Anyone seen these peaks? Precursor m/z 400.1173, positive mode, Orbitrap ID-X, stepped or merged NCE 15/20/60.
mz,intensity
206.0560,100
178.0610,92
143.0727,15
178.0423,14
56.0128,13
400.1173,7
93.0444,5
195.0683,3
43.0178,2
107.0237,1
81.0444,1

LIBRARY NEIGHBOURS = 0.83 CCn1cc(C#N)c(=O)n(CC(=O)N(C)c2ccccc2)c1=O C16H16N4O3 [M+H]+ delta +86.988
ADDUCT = [M+H]+
NEUTRAL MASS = 399.1098
FORMULA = C19H18ClN5O3
PRECURSOR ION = C19H19ClN5O3+
SMILES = Cc1nn(CC(=O)NCCc2c[nH]c3ccc(Cl)cc23)c(=O)c2noc(C)c12
NAME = N-[2-(5-CHLORO-1H-INDOL-3-YL)ETHYL]-2-{3,4-DIMETHYL-7-OXO-6H,7H-[1,2]OXAZOLO[3,4-D]PYRIDAZIN-6-YL}ACETAMIDE
